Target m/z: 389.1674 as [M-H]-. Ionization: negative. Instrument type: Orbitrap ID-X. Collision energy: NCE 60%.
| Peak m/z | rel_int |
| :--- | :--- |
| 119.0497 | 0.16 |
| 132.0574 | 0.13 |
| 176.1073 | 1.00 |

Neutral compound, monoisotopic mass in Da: 390.1755. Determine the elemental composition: C21H24F2N2O3. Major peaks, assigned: 176.1073 C11H14NO-, 132.0574 C9H8O-, 119.0497 C8H7O-. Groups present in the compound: phenol, urea, benzene ring, piperidine. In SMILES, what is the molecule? c1cc(C2CCN(C(=O)NC(C)c3cccc(OC(F)F)c3)CC2)ccc1O. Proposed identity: N-{1-[3-(difluoromethoxy)phenyl]ethyl}-4-(4-hydroxyphenyl)piperidine-1-carboxamide.
